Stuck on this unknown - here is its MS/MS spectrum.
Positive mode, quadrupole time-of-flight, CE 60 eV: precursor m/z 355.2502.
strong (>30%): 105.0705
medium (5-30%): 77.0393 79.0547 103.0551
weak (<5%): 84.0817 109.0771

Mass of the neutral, [M+H]+ basis: 355.2502 - 1.0073 = 354.2429 Da
Mass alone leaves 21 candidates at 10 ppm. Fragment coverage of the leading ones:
C18H31FN4O2 -0.5 ppm, 100%
C19H35N2O2P -2.0 ppm, 100%
C21H30N4O +2.7 ppm, 100%
C18H34N4OS -6.8 ppm, 100%
C14H27FN10 +7.1 ppm, 100%
Candidates C21H30N4O and C14H27FN10 explain the spectrum equally; C21H30N4O is correct (+2.7 ppm, RDBE 9).
Can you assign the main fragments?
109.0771 C6H9N2+, loss of C15H22N2O
105.0705 C8H9+, loss of C13H22N4O
103.0551 C8H7+, loss of C13H24N4O
79.0547 C6H7+, loss of C15H24N4O
77.0393 C6H5+, loss of C15H26N4O; phenyl
Spectrum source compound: Cc1ccc(Cn2nc(C)c(CCC(=O)N3CCC(CN)C3)c2C)cc1, C21H30N4O.
